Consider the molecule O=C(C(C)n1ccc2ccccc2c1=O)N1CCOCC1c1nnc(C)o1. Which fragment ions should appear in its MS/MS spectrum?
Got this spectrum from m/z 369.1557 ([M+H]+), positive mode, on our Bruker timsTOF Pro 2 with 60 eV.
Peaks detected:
#Mass;Int. [%]
131.085;74
172.077;100
173.094;81
317.074;10
Ion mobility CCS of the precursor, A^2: 263.7
